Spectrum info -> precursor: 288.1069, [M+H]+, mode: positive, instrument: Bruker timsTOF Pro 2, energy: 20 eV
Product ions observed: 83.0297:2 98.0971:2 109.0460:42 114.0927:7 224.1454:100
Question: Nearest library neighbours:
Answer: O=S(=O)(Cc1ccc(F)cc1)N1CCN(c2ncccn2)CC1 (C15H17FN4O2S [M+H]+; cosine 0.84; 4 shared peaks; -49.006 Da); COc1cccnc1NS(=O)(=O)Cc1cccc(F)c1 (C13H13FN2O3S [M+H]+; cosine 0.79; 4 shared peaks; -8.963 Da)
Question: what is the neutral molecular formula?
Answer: C13H18FNO3S
Question: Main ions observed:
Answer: 114.0927 C6H12NO+; 109.0460 C7H6F+
Question: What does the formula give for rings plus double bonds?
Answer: 5
Question: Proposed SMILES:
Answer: O=S(=O)(Cc1cccc(F)c1)N1CCCC(CO)C1
